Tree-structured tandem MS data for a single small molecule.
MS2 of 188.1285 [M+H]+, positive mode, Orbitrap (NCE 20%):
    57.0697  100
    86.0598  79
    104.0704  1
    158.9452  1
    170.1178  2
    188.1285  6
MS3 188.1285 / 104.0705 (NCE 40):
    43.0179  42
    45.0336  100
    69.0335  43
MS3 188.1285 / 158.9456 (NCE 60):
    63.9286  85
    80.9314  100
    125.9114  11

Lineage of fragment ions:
C9H18NO3+, minus C5H8O gives C4H10NO2+
1. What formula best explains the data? C9H17NO3
2. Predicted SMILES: O=C(NCCCC(=O)O)C(C)(C)C
3. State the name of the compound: Pivagabine
